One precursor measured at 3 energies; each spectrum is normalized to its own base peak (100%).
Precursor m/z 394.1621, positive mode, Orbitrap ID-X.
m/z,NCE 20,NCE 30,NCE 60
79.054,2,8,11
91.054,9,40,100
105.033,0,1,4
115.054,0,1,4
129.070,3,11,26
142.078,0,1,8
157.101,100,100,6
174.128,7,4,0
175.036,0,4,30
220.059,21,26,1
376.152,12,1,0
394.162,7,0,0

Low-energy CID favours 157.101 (C12H13+), whereas high-energy CID favours 91.054 (C7H7+).
{"adduct": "[M+H]+", "formula": "C21H22F3NO3", "smiles": "O=C(Cc1ccc(OC(F)(F)F)cc1)NC1CCC(O)(c2ccccc2)CC1"}
